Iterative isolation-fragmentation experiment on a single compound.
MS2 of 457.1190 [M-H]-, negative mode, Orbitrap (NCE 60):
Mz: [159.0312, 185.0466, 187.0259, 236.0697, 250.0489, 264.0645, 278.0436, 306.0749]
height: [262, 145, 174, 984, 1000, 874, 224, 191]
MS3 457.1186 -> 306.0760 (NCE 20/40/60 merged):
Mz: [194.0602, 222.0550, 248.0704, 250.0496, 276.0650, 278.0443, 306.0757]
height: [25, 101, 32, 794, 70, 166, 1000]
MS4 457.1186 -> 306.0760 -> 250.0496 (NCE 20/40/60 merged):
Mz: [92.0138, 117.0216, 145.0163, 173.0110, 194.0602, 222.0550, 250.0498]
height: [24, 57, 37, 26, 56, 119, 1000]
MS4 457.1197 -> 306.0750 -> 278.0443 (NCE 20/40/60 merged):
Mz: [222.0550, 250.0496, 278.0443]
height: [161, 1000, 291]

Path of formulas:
C26H18FN2O5- -(C8H6FNO)-> C18H12NO4- -(C3H4O)-> C15H8NO3-
C26H18FN2O5- -(C8H6FNO)-> C18H12NO4- -(C2H4)-> C16H8NO4-
Anyone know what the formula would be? C26H19FN2O5
Inferred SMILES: O=C(Cn1cc(C(=O)c2ccccc2)c(=O)c2cc3c(cc21)OCCO3)Nc1ccc(F)cc1
